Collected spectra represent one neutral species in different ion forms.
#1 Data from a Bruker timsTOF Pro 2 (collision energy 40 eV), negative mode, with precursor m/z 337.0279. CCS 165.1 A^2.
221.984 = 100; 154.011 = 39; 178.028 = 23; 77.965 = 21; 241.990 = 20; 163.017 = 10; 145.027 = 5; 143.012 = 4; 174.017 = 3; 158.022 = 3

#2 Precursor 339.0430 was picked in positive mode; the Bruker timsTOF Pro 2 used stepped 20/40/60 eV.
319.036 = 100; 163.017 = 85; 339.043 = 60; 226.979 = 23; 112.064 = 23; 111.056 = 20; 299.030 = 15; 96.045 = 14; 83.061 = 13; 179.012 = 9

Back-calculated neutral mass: 338.0352 from 337.0279 as [M-H]-, 338.0357 from 339.0430 as [M+H]+.
FORMULA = C12H10F4N2O3S
FRAGMENTS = from the [M-H]- precursor, 241.990 C7H4F4NO2S-; 221.984 C7H3F3NO2S-; 163.017 C7H3F4-; 145.027 C7H4F3-; 77.965 NO2S-
SMILES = O=S(=O)(NCCc1cnoc1)c1cc(C(F)(F)F)ccc1F
NAME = 2-fluoro-N-[2-(1,2-oxazol-4-yl)ethyl]-5-(trifluoromethyl)benzene-1-sulfonamide
